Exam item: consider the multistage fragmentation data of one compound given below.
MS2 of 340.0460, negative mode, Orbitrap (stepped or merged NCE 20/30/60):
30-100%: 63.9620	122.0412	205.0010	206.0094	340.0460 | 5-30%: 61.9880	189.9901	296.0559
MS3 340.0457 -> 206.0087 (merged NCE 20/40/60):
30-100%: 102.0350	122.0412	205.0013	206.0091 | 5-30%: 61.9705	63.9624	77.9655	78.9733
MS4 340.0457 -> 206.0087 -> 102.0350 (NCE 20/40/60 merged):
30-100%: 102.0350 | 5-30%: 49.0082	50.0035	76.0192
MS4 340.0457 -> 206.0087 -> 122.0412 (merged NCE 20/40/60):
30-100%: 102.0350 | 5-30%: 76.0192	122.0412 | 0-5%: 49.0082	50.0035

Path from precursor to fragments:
C15H12F2NO4S- -(C8H6O2)-> C7H6F2NO2S- -(F2H2O2S)-> C7H4N-
1. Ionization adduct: [M-H]-
2. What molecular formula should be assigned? C15H13F2NO4S
3. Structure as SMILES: O=C(O)c1cccc(CNS(=O)(=O)c2ccc(C(F)F)cc2)c1
